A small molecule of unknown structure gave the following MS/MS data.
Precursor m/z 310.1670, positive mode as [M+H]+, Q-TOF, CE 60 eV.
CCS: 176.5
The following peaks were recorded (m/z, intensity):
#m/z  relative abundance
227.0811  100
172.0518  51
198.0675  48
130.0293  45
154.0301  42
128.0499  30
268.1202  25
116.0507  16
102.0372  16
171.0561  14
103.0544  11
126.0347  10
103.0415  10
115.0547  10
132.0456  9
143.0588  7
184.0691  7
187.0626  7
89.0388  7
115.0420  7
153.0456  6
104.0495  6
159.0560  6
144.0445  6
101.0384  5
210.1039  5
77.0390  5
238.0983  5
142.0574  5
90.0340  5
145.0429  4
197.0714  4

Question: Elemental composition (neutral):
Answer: C17H19N5O
Question: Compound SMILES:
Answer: CCCn1nc(-c2nnc3n2CCCC3)c2ccccc2c1=O
